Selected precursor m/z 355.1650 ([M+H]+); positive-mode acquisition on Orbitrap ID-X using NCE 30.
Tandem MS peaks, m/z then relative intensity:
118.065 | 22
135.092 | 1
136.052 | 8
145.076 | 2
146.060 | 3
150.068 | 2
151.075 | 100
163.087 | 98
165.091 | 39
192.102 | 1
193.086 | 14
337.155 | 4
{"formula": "C20H22N2O4", "smiles": "COc1cccc(CCC(=O)NC2Cc3ccccc3NC2=O)c1OC"}
